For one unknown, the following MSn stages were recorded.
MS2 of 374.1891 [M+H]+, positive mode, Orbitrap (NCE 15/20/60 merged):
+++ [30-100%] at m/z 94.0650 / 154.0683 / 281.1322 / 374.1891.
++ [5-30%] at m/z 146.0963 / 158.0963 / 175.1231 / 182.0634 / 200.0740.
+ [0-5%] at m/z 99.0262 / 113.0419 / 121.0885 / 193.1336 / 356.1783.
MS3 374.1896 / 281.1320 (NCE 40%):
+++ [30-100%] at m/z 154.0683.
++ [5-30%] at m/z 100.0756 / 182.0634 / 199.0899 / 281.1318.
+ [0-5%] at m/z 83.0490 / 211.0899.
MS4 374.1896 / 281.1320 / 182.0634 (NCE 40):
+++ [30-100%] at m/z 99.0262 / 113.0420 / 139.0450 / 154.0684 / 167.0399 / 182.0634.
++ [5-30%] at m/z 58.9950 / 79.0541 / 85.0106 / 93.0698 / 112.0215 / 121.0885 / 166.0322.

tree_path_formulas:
C20H28N3O2S+, minus C6H7N gives C14H21N2O2S+, minus C5H9NO gives C9H12NOS+
{"formula": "C20H27N3O2S", "smiles": "c1cnccc1CC1(O)CCN(C(=O)Cc2nc(C(C)C)c(C)s2)CC1"}
